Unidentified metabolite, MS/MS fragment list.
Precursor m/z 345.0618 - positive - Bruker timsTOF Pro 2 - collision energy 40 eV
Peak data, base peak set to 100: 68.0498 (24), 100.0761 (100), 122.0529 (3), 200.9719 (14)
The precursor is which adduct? [M+H]+. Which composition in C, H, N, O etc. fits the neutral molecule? C14H18BrFN2O2. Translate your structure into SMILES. COC1CNC(C(=O)NCCc2cc(Br)ccc2F)C1.
